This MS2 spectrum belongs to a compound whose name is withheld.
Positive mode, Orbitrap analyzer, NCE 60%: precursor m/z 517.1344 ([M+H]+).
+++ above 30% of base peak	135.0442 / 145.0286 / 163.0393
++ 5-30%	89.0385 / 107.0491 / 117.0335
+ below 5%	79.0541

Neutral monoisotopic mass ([M+H]+): 517.1344 - 1.0073 = 516.1271 Da
Of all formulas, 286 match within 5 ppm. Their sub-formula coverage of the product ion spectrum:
C20H21N8O7P +0.1 ppm, 100%
C28H27Cl2FO4 +0.2 ppm, 100%
C21H21ClN8O6 -0.3 ppm, 100%
C21H20F4N4O7 +0.6 ppm, 100%
C25H24O12 +0.7 ppm, 100%
Tie-break: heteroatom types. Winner C25H24O12 (+0.7 ppm, RDBE 14); runner-up C20H21N8O7P needs more element kinds.
The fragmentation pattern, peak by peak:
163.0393 C9H7O3+, loss of C16H18O9; caffeoyl acylium
145.0286 C9H5O2+, loss of C16H20O10
135.0442 C8H7O2+, loss of C17H18O10
117.0335 C8H5O+, loss of C17H20O11
107.0491 C7H7O+, loss of C18H18O11
89.0385 C7H5+, loss of C18H20O12
Verdict: Dicaffeoylquinic acid, formula C25H24O12, SMILES O=C(C=Cc1ccc(O)c(O)c1)OC1CC(O)(C(=O)O)CC(OC(=O)C=Cc2ccc(O)c(O)c2)C1O.
Most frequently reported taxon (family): Asteraceae
